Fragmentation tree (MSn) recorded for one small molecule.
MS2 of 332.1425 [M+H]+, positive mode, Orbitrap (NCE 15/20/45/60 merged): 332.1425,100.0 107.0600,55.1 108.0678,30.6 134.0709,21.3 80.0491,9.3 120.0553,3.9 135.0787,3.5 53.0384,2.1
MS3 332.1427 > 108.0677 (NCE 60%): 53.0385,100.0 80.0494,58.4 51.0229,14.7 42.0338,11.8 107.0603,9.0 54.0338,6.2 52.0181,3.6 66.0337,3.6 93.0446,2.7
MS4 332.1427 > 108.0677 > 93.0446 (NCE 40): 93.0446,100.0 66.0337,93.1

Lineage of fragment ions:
C17H22N3O2S+ -(C11H14NO2S)-> C6H8N2+ -(CH3)-> C5H5N2+
Formula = C17H21N3O2S
Smiles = Cc1cc(C)c(C)c(S(=O)(=O)N2CCc3ncncc3C2)c1C
